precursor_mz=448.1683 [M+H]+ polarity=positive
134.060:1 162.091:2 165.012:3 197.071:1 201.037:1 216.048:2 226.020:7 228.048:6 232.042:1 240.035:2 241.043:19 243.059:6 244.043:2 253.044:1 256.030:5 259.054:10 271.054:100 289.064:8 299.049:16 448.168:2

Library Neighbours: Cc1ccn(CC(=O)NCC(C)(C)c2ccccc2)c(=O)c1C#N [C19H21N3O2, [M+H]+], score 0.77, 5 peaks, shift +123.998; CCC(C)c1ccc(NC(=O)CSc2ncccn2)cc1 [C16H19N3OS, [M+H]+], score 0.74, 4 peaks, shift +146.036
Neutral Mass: 447.1617
Formula: C25H25N3O3S
Precursor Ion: C25H26N3O3S+
Smiles: CCc1cccc(CC)c1NC(=O)Cn1cnc2scc(-c3ccc(OC)cc3)c2c1=O
Instrument: Orbitrap ID-X
Collision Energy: NCE 45%
